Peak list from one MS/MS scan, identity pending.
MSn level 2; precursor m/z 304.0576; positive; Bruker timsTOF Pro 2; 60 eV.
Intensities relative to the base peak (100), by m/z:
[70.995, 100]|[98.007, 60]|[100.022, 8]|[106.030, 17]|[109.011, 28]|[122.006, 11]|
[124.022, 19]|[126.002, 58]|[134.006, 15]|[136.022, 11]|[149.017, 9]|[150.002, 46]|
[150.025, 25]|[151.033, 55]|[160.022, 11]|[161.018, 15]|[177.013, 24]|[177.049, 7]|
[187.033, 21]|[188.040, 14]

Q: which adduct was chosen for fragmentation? [M+H]+. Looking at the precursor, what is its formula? C14H14N3OS2+. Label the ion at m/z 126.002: C5H4NOS+. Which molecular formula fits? C14H13N3OS2. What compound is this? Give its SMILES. CCN(C(=O)c1scnc1C)c1nc2ccccc2s1.
